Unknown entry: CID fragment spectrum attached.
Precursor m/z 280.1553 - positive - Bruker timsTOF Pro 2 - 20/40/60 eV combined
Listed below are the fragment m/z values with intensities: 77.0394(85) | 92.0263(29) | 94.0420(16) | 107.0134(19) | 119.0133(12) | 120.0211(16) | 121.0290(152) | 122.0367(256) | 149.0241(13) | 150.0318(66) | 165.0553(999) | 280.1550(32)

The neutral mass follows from [M+H]+ as 280.1553 - 1.0073 = 279.1480 Da.
Mass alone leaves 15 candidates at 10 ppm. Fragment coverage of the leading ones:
C15H21NO4 +3.5 ppm, 100%
C13H23F2NOS +4.2 ppm, 66%
C10H22ClN5O2 +6.5 ppm, 84%
C8H18FN7O3 +9.0 ppm, 83%
Going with C15H21NO4 here - most fragments fit it, +3.5 ppm off, RDBE 6.
Given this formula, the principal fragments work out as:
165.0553 C9H9O3+, loss of C6H13NO
122.0367 C7H6O2+, loss of C8H16NO2
121.0290 C7H5O2+, loss of C8H17NO2
77.0394 C6H5+, loss of C9H17NO4; phenyl
Q: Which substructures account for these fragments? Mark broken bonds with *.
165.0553 *C(=O)c1cccc(OC)c1OC
Here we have 4-(2,3-dimethoxybenzoyl)-6-methyl-1,4-oxazepane, C15H21NO4, whose SMILES is C(=O)(c1cccc(OC)c1OC)N1CCOCC(C)C1.
